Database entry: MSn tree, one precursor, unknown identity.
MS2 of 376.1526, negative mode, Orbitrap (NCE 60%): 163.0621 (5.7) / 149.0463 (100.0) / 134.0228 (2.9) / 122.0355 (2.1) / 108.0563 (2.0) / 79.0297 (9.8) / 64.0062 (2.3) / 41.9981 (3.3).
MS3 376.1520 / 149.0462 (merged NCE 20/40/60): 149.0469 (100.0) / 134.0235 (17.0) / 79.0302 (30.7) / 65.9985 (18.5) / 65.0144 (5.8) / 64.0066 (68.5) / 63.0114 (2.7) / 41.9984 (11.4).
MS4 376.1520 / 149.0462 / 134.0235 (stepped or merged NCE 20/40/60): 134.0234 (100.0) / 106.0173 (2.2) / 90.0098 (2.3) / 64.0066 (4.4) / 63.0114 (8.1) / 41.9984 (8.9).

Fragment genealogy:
C19H18N7O2-, minus C13H13N3O gives C6H5N4O-, minus CH3 gives C5H2N4O-
Which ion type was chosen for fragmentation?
[M-H]-
Identify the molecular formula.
C19H19N7O2
Resolved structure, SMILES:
Cc1cc(NC(=O)Cn2cnc3c(cnn3C)c2=O)n(Cc2ccccc2)n1
